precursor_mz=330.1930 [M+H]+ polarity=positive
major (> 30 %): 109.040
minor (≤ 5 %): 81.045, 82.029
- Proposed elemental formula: C17H23N5O2
- Major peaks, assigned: 109.040 C5H5N2O+, 82.029 C4H4NO+
- Tentative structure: C1C2CCCC2(c2nc(C(C)C)no2)CN1C(=O)c1cnn(C)c1
- Which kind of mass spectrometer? Bruker timsTOF Pro 2
- Energy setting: 60 eV
- CCS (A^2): 176.9
